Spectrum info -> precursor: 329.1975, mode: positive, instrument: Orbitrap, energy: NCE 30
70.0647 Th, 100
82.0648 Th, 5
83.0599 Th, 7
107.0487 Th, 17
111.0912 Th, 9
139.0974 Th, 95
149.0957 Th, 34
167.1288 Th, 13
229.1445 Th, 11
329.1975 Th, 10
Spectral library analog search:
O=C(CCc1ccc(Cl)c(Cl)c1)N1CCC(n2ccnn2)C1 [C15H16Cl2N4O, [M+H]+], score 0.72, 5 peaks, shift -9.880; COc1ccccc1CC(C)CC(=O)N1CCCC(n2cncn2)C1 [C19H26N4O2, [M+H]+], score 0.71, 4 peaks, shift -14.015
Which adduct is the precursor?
[M+H]+
What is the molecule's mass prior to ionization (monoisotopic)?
328.1899
Predicted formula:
C18H24N4O2
Which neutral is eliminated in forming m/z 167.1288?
C10H10O2
What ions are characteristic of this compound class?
107.0487 = hydroxybenzyl, 70.0647 = pyrrolinium (proline/pyrrolidine immonium)
Give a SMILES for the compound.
CCCOc1ccc(CCC(=O)N2CCC(n3ccnn3)C2)cc1
